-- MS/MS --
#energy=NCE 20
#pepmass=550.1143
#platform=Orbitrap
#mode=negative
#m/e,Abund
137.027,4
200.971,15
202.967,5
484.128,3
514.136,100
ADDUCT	[M+Cl]-
NEUTRAL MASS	515.1450
FORMULA	C21H24F3N5O5S
SMILES	s1c(Cc2c(C(F)(F)F)n[nH]c2C)c(C(=O)N2CC(C)(O)CO2)c2c(=O)n(C)c(=O)n(C(C)C)c12
